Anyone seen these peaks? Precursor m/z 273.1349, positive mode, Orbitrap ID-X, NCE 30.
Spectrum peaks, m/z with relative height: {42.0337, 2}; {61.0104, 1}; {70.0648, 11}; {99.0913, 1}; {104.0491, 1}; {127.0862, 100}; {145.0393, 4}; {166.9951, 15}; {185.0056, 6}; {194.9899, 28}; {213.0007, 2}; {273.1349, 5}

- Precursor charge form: [M+H]+
- Identify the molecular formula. C14H16N4O2
- Connectivity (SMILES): CC1CN(c2nc(-c3ccccc3)no2)CC(=O)N1C
